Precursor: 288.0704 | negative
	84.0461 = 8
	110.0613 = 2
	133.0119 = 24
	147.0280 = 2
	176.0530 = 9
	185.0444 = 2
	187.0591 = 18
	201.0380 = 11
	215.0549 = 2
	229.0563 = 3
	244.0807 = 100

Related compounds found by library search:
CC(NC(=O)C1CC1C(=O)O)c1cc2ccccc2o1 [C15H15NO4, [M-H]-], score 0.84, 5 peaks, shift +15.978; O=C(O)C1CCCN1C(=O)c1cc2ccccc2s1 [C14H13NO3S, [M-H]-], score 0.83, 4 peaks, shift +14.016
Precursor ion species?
[M-H]-
Possible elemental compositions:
C15H15NO3S (+1.4 ppm), C10H15F4NO2S (+5.9 ppm), C13H12FN5S (-7.2 ppm), C7H20ClN5OS2 (-7.3 ppm), C15H12FNO4 (+9.1 ppm); 38 CHNOPSFCl formulas within 10 ppm
Predicted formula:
C15H15NO3S
Assigned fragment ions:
244.0807 C14H14NOS-, 201.0380 C12H9OS-, 176.0530 C10H10NS-, 133.0119 C8H5S-, 84.0461 C4H6NO-
IHD?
9
What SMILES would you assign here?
OC(=O)C1(C(=O)N(C)Cc2csc3ccccc23)CC1
Instrument:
Bruker timsTOF Pro 2
Energy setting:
20 eV
CCS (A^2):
170.4
